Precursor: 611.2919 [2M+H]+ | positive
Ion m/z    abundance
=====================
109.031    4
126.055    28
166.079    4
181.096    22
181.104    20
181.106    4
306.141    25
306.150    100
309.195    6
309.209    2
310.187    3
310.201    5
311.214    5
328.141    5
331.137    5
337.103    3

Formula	C20H19NO2
Precursor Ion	C40H39N2O4+
Smiles	Cc1ccoc1C(=O)NCC(c1ccccc1)c1ccccc1
Instrument	Bruker timsTOF Pro 2
Collision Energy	20/40/60 eV combined
